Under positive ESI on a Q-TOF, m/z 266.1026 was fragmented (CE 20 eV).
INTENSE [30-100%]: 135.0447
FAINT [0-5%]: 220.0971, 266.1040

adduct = [M+H]+
neutral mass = 265.0950
formula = C13H15NO5
diagnostic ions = 135.0447 = methylenedioxybenzyl or methoxybenzoyl
groups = carboxylic acid; amide; methoxy; benzene ring
smiles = COc1ccccc1C(=O)NC1CCOC1C(=O)O
